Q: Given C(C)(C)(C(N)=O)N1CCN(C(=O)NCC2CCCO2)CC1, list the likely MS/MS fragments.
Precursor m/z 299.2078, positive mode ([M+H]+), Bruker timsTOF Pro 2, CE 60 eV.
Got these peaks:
70.0664;4, 83.0614;3, 84.0822;27, 85.0771;5, 87.0933;10, 98.0975;7, 112.1005;2, 113.0710;5, 127.1239;100, 153.1029;2
